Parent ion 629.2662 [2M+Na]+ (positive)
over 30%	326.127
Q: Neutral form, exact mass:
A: 303.1383
Q: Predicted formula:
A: C16H18FN3O2
Q: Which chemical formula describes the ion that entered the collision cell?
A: C32H36F2N6NaO4+
Q: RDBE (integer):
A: 9
Q: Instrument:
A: Bruker timsTOF Pro 2
Q: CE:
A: 40 eV
